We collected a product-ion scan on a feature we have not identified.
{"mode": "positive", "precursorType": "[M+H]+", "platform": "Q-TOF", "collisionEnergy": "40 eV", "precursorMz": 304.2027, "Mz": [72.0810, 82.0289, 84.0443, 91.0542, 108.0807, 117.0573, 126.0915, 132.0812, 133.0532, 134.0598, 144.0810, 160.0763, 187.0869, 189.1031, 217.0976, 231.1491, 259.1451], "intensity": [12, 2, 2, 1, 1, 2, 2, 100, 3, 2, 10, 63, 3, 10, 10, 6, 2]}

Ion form [M+H]+; neutral M computed as 304.2027 - 1.0073 = 303.1954.
Accurate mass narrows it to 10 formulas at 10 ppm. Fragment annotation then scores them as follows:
C17H25N3O2 +2.5 ppm, 100%
C15H30NO3P -3.0 ppm, 14%
C12H26ClN7 +5.3 ppm, 45%
C10H22FN9O +7.5 ppm, 24%
The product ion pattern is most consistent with C17H25N3O2 (mass error +2.5 ppm, RDBE 7).
Proposed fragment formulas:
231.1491 C14H19N2O+, loss of C3H7NO
217.0976 C12H13N2O2+, loss of C5H13N
189.1031 C11H13N2O+, loss of C6H13NO
160.0763 C10H10NO+, loss of C7H16N2O
144.0810 C10H10N+, loss of C7H16N2O2
132.0812 C9H10N+, loss of C8H16N2O2
72.0810 C4H10N+, loss of C13H16N2O2
Structural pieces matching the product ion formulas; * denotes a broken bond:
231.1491 *Cc1ccccc1NC1CCN(C(C)C)C1=O
160.0763 *c1ccccc1CC(=O)N(C)C
72.0810 *CN(*)C(C)C
The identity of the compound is CC(C)N1CCC(Nc2ccccc2CC(=O)N(C)C)C1=O, formula C17H25N3O2.
